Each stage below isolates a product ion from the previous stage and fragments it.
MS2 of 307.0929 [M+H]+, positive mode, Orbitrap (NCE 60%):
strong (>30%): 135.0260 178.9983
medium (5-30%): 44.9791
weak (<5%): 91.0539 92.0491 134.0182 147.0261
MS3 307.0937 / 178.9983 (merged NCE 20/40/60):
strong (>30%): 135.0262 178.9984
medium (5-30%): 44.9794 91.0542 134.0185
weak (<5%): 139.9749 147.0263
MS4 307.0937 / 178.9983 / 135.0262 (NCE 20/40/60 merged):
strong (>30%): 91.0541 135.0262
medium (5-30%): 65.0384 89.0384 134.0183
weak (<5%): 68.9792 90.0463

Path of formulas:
C15H19N2OS2+, minus C6H12N2O gives C9H7S2+, minus CS gives C8H7S+
Formula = C15H18N2OS2
Smiles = O=C(NCc1cc(-c2ccsc2)cs1)NC1CCCC1
